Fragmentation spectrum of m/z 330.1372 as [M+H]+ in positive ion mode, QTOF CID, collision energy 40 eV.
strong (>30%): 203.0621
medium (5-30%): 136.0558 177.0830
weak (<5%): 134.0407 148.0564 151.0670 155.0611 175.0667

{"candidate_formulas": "C17H20N3O2P (+1.9 ppm), C16H16FN5O2 (+3.4 ppm), C19H15N5O (+6.9 ppm), C11H14F3N9 (-7.6 ppm); 44 CHNOPSFCl formulas within 10 ppm", "formula": "C16H16FN5O2", "precursor_ion": "C16H17FN5O2+", "fragments": "203.0621 C11H8FN2O+, 177.0830 C10H10FN2+", "smiles": "Cc1c(C(=O)Nc2cnn(CCO)c2)cnn1-c1ccccc1F"}
